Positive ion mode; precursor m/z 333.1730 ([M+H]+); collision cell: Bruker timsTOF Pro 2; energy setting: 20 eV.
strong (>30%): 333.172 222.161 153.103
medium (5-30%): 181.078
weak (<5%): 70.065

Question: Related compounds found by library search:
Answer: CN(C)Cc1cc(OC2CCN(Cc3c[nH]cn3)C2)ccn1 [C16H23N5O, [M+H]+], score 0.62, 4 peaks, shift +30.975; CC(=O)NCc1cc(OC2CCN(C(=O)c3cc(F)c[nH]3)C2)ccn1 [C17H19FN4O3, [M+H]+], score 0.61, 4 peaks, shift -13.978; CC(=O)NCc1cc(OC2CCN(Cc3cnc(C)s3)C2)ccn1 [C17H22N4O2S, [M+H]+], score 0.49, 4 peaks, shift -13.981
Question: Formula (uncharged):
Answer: C17H21FN4O2
Question: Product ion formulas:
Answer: 222.161 C12H20N3O+, 181.078 C9H10FN2O+, 153.103 C8H13N2O+
Question: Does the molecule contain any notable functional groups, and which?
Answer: amide; tertiary amine; pyridine; pyrrolidine; aryl fluoride
Question: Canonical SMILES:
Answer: CN(C)Cc1cc(OC2CCN(C(=O)c3cc(F)c[nH]3)C2)ccn1
